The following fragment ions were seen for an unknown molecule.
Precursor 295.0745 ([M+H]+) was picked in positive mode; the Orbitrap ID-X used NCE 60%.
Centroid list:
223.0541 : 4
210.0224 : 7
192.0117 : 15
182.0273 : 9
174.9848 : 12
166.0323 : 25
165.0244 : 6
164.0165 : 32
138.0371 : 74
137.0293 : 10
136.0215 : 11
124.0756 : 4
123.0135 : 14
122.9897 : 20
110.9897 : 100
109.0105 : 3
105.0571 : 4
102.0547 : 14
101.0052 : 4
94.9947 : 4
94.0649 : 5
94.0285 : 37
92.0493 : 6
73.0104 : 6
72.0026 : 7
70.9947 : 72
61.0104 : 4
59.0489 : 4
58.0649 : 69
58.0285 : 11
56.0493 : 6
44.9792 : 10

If [M+H]+ is correct, the neutral compound is 295.0745 - 1.0073 = 294.0672 Da.
Mass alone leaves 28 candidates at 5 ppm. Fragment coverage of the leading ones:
C11H16F2N2OS2 0.0 ppm, 86%
C13H14N2O4S -0.7 ppm, 100%
C8H15ClN6O2S +2.2 ppm, 95%
C14H15FN2S2 +3.9 ppm, 50%
C10H15FN2O5S -4.6 ppm, 90%
Taking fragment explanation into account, C13H14N2O4S ranks highest (-0.7 ppm; RDBE 8).
Interpretation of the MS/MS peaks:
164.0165 C8H6NOS+, loss of C5H9NO3
138.0371 C7H8NS+, loss of C6H7NO4
110.9897 C5H3OS+, loss of C8H12N2O3
94.0285 C5H4NO+, loss of C8H11NO3S
58.0649 C3H8N+, loss of C10H7NO4S
Fragment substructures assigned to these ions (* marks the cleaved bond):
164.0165 *c1nc(-c2ccco2)sc1C
58.0649 *C(C)N(*)C
Verdict: Cc1sc(-c2ccco2)nc1C(=O)N(C)C(C)C(=O)O (formula C13H14N2O4S).
Heads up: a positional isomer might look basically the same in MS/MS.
